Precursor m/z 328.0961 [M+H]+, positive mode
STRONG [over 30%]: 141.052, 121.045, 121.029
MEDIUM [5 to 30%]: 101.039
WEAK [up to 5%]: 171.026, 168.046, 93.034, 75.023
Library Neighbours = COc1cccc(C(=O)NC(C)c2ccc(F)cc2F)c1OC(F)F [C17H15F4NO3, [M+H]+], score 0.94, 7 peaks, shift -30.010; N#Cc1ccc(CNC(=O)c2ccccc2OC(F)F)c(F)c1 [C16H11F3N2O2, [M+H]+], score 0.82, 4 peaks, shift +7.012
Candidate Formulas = C16H13F4NO2 (+1.8 ppm), C22H11F2N (+8.8 ppm), C15H19FNO2PS (+9.2 ppm); 69 CHNOPSFCl formulas within 10 ppm
Formula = C16H13F4NO2
Fragments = 168.046 C8H7FNO2+; 121.029 C7H5O2+
Rdbe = 9
Smiles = CC(NC(=O)c1ccccc1OC(F)F)c1ccc(F)cc1F
Instrument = Bruker timsTOF Pro 2
Collision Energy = 40 eV
Ccs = 167.3
